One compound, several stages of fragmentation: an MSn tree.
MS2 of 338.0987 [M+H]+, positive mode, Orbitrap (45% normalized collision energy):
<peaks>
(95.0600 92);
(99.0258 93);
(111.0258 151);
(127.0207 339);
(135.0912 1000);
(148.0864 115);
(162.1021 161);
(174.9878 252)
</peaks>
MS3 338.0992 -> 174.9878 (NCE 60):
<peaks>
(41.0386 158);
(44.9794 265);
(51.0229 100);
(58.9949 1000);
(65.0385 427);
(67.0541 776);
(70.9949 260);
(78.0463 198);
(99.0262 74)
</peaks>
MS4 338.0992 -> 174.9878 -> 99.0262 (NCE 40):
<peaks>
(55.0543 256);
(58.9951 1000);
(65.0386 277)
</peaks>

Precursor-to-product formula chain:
C15H20N3O2S2+ -(C9H13N3)-> C6H7O2S2+ -(CO2S)-> C5H7S+
FORMULA: C15H19N3O2S2
SMILES: Cc1cc(C)c(S(=O)(=O)N2CCC=C(c3cnn(C)c3)C2)s1
